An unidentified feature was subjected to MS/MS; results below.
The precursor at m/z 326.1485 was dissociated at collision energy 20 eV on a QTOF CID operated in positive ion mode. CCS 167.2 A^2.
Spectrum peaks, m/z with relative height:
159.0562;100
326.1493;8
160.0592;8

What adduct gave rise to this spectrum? [M+H]+. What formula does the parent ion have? C16H19F3N3O+. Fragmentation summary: 159.0562 C9H7N2O+. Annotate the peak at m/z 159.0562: C9H7N2O+. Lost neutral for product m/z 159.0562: C7H12F3N. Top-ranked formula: C16H18F3N3O. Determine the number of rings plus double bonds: 8. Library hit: 1-methyl-3-[2-(trifluoromethyl)azepane-1-carbonyl]-1H-indazole. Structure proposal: c1cccc2c(C(=O)N3CCCCCC3C(F)(F)F)nn(C)c12.
